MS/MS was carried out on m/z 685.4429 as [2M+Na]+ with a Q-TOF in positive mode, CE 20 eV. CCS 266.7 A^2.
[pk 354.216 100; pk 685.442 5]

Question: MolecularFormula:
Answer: C19H29N3O2
